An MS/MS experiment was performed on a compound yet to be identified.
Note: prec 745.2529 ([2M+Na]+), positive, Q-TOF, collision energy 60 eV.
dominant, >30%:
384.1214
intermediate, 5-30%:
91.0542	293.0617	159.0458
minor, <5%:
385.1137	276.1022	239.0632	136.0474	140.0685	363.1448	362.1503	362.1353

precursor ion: C44H38N2NaO8+
fragments: 384.1214 C22H19NNaO4+, 159.0458 C10H7O2+, 91.0542 C7H7+
diagnostic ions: 91.0542 = benzyl/tropylium
formula: C22H19NO4
groups: amide; benzene ring
smiles: O=C(Nc1ccc(OCc2ccccc2)cc1)C1COc2ccccc2O1
